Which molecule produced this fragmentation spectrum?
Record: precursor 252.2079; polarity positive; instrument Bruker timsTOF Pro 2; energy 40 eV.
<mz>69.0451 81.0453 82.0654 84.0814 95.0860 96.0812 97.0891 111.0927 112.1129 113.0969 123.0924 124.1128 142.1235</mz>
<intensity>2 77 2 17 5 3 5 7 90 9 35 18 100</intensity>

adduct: [M+H]+
formula: C14H25N3O
groups: alcohol; tertiary amine; pyrrolidine; imidazole
smiles: CC(C)n1ccnc1CN1CCCC1C(C)(C)O
